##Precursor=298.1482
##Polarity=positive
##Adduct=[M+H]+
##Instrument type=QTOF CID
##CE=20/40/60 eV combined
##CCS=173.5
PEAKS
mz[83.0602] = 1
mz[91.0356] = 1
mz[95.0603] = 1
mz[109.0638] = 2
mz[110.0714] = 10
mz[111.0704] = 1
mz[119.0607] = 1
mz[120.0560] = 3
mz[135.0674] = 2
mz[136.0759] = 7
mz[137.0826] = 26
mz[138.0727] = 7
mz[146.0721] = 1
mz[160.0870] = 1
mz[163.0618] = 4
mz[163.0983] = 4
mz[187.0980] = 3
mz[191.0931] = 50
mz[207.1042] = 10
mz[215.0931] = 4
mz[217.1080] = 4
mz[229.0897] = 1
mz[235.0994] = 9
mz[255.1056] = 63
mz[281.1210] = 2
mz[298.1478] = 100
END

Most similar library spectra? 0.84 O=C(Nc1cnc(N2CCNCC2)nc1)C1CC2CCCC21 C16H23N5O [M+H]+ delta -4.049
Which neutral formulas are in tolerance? C13H17F2N5O (+2.7 ppm), C15H23NO3S (+3.6 ppm), C13H20FN5S (-4.8 ppm), C12H27NO3S2 (-7.8 ppm); 20 CHNOPSFCl formulas within 10 ppm
Formula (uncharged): C13H17F2N5O
IHD? 7
Translate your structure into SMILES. O=C(Nc1cnc(N2CCNCC2)nc1)C1CC(F)(F)C1
